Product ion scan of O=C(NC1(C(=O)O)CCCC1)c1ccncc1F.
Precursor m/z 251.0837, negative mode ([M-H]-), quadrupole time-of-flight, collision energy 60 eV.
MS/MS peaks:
**abundant [> 30 %]** 76.0194 [C5H2N-] 96.0256 [C5H3FN-]
**less abundant [5–30 %]** 78.0352 [C5H4N-]
**low abundance [≤ 5 %]** 94.0291 [C5H4NO-] 117.0459 119.0250 [C6H3N2O-]
